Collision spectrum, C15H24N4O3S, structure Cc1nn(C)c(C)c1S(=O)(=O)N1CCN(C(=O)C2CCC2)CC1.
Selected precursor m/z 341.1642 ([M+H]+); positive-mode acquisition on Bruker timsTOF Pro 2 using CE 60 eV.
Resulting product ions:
big peaks (> 30 %): 111.092 / 173.038 / 109.076 / 85.076 / 110.084
mid-size peaks (5–30 %): 83.060 / 125.072 / 191.037
